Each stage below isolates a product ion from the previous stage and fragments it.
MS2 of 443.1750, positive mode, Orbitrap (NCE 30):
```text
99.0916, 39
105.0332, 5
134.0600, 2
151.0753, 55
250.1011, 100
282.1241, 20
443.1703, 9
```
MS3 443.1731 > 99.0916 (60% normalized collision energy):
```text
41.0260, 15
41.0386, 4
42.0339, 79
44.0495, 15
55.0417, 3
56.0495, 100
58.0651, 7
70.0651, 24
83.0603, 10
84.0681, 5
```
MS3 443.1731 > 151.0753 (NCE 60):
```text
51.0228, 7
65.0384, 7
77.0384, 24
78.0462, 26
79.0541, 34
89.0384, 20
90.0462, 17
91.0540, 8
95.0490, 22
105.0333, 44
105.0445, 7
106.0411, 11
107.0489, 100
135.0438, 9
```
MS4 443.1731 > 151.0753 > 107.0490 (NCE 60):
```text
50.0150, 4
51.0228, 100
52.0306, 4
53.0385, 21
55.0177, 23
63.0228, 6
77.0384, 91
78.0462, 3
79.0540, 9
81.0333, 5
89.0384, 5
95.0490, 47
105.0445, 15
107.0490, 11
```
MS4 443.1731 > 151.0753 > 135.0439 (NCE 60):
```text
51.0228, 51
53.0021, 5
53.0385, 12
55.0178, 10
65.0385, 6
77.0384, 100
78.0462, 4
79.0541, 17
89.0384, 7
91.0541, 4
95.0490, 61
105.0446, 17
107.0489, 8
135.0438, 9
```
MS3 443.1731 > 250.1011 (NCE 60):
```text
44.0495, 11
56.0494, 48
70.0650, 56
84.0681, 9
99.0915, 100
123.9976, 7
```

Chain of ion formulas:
C22H27N4O4S+ -(C17H16N2O4S)-> C5H11N2+
C22H27N4O4S+ -(C13H16N4O2S)-> C9H11O2+ -(C2H4O)-> C7H7O+
C22H27N4O4S+ -(C13H16N4O2S)-> C9H11O2+ -(CH4)-> C8H7O2+
C22H27N4O4S+ -(C10H11NO3)-> C12H16N3OS+
Adduct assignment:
[M+H]+
Anyone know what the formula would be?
C22H26N4O4S
Canonical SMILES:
COc1ccc(CNC(=O)N2CCN(Cc3nc(-c4ccco4)cs3)CC2)cc1OC
